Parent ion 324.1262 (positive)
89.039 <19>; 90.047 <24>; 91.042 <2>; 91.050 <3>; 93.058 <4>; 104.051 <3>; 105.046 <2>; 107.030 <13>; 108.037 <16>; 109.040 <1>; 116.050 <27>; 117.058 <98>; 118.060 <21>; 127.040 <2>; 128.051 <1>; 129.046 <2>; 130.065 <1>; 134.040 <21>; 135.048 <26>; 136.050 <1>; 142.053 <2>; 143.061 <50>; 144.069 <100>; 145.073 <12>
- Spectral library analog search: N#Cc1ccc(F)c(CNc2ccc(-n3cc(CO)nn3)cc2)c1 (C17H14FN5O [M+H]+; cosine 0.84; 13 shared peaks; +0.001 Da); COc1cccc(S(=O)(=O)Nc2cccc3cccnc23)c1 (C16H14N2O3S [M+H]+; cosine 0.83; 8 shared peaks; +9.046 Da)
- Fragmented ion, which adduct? [M+H]+
- Formulas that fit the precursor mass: C17H14FN5O (+2.1 ppm), C9H18FN7O3S (+4.1 ppm), C12H20F2N3O3P (-6.5 ppm); 44 CHNOPSFCl formulas within 10 ppm
- What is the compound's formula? C17H14FN5O
- Can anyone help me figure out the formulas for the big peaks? 143.061 C9H7N2+; 135.048 C8H6FN+; 134.040 C8H5FN+; 116.050 C8H6N+; 108.037 C7H5F+; 107.030 C7H4F+; 89.039 C7H5+
- Write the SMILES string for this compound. N#Cc1ccc(F)cc1CNc1ccc(-n2cc(CO)nn2)cc1
- Instrument: Bruker timsTOF Pro 2
- CE: 60 eV
- Collision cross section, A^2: 183.9
